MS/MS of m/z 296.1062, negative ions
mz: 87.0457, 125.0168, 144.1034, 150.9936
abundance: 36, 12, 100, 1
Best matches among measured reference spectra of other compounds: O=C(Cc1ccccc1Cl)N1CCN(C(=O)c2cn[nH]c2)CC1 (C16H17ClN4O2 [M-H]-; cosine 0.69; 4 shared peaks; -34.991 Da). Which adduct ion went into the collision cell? [M-H]-. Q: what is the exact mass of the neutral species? 297.1132. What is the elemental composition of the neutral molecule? C15H20ClNO3. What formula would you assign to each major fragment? 144.1034 C7H14NO2-; 125.0168 C7H6Cl-; 87.0457 C4H7O2-. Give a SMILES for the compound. c1cc(Cl)cc(CC(=O)NC(C)(C)C(C)(C)C(=O)O)c1. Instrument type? Bruker timsTOF Pro 2. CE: 40 eV. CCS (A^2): 171.9.
